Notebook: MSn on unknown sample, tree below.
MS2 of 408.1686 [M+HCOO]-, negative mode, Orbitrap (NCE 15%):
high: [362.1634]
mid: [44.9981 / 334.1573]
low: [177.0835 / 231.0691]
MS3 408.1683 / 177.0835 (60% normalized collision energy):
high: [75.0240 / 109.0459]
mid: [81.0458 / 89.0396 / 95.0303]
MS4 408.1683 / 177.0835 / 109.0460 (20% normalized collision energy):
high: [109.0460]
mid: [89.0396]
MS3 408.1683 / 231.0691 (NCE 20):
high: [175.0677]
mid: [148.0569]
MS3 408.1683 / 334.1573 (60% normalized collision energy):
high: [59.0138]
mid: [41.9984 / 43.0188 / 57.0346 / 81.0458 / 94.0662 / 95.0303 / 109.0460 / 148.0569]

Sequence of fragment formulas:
C18H23FN5O5-, minus C7H15NO4 gives C11H8FN4O-
Empirical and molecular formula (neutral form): C17H22FN5O3. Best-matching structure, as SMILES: Cc1c(NC(=O)N2CC(C)OC(CO)C2)nnn1Cc1cccc(F)c1.
